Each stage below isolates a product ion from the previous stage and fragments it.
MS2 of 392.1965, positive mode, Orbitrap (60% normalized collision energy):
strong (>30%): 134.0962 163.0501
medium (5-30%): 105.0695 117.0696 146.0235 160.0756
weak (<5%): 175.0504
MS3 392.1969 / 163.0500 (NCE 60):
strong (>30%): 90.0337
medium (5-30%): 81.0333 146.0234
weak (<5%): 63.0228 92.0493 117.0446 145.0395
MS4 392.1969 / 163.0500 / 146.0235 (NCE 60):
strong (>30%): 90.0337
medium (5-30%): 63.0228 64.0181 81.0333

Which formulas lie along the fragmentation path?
C23H26N3O3+, minus C15H19NO gives C8H7N2O2+, minus H3N gives C8H4NO2+
Q: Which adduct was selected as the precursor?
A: [M+H]+
Q: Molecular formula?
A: C23H25N3O3
Q: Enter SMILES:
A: O=C(CCCCCn1c(=O)[nH]c2ccccc2c1=O)N1CCc2ccccc2C1
